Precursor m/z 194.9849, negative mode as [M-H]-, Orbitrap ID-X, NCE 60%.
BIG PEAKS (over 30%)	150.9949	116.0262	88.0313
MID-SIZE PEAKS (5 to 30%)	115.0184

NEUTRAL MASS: 195.9927
FORMULA: C9H5ClO3
PRECURSOR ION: C9H4ClO3-
SMILES: c12ccccc1oc(Cl)c2C(=O)O
